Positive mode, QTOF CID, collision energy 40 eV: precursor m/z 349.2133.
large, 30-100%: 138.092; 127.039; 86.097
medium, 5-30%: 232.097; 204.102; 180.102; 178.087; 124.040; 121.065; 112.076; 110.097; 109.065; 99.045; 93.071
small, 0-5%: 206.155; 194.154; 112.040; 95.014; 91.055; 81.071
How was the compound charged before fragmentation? [M+H]+. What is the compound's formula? C19H28N2O4. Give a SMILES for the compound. C1CC2(CCN1C(=O)C1CC1C(=O)OC)CC2C(=O)N1CCCCC1.
